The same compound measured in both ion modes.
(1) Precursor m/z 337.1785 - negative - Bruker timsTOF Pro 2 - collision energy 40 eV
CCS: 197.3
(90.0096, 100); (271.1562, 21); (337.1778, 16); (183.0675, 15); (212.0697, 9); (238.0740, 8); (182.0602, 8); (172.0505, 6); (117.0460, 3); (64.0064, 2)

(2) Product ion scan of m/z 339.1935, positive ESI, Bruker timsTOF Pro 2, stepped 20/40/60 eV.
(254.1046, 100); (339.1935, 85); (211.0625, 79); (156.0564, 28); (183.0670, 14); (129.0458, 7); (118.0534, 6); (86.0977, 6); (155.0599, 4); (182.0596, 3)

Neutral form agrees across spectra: 338.1858 from 337.1785 as [M-H]-, 338.1862 from 339.1935 as [M+H]+.
Q: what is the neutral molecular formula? C18H22N6O. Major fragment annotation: from the [M+H]+ precursor, 254.1046 C13H12N5O+, 211.0625 C11H7N4O+, 183.0670 C10H7N4+, 156.0564 C9H6N3+, 86.0977 C5H12N+. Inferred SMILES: N#Cc1cnn(-c2ccc(C(=O)NCCN3CCCCC3)cc2)c1N. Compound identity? 4-(5-amino-4-cyano-1H-pyrazol-1-yl)-N-[2-(piperidin-1-yl)ethyl]benzamide.
